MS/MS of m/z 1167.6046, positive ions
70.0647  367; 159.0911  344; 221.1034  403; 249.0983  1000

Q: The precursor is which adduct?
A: [M+H]+
Q: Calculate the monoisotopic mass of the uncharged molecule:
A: 1166.5985
Q: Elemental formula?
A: C56H78N16O12
Q: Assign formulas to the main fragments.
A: 249.0983 C11H13N4O3+, 221.1034 C10H13N4O2+, 159.0911 C10H11N2+, 70.0647 C4H8N+
Q: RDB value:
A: 26
Q: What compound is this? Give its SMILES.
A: CCNC(=O)C1CCCN1C(=O)C(CCCN=C(N)N)NC(=O)C(CC(C)C)NC(=O)C(C)NC(=O)C(Cc1ccc(O)cc1)NC(=O)C(CO)NC(=O)C(Cc1c[nH]c2ccccc12)NC(=O)C(Cc1cnc[nH]1)NC(=O)C1CCC(=O)N1
Q: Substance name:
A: Alarelin
Q: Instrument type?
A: Orbitrap ID-X
Q: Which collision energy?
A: NCE 45
